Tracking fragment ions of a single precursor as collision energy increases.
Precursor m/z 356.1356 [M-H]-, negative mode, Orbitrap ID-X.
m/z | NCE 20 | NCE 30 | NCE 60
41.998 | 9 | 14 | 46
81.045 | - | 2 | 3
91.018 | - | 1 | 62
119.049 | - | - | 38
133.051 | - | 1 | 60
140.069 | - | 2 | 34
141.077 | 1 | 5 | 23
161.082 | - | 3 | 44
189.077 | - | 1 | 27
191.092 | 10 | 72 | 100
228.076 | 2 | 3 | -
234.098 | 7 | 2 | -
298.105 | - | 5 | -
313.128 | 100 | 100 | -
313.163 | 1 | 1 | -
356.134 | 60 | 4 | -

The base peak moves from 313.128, C16H17N4O3-, at the lowest energy to 191.092, C9H11N4O-, at the highest.
Fragments	313.128 C16H17N4O3-; 191.092 C9H11N4O-; 189.077 C9H9N4O-; 141.077 C5H9N4O-; 119.049 C8H7O-; 91.018 C6H3O-; 41.998 CNO-
Formula	C17H19N5O4
Smiles	CC1=C(C(N)=O)C(c2ccc3c(c2)OCO3)n2nc(CCCO)nc2N1
